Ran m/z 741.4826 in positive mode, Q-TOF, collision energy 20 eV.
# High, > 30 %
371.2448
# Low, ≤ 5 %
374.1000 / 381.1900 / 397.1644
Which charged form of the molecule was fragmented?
[2M+H]+
Which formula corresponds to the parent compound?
C21H30N4O2
